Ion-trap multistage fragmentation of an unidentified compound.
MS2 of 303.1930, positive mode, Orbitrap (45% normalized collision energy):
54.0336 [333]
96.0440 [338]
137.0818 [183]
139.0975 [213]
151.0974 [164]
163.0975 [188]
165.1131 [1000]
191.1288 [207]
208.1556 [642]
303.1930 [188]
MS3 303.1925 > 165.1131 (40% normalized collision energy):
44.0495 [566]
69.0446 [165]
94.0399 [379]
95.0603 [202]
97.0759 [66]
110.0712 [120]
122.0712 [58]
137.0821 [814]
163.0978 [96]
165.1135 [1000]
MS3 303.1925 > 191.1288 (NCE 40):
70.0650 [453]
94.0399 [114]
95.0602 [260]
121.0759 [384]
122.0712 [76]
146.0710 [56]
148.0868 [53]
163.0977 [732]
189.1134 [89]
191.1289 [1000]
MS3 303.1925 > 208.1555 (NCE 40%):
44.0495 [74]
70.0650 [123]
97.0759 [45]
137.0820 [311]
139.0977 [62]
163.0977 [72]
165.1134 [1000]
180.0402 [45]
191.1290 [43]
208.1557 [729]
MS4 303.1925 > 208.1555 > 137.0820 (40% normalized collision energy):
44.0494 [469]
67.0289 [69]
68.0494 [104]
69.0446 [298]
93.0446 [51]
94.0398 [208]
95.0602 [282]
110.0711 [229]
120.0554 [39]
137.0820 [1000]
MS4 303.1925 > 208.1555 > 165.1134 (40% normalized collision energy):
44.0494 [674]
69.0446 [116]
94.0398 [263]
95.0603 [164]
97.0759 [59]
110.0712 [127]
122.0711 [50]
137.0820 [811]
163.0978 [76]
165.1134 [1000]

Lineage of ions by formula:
C15H23N6O+ -(C7H10N2O)-> C8H13N4+
C15H23N6O+ -(C5H8N2O)-> C10H15N4+
C15H23N6O+ -(C5H5NO)-> C10H18N5+ -(C4H9N)-> C6H9N4+
C15H23N6O+ -(C5H5NO)-> C10H18N5+ -(C2H5N)-> C8H13N4+
adduct	[M+H]+
formula	C15H22N6O
smiles	CCNc1nccc(N2CCN(Cc3cnoc3C)CC2)n1
name	N-ethyl-4-{4-[(5-methyl-1,2-oxazol-4-yl)methyl]piperazin-1-yl}pyrimidin-2-amine
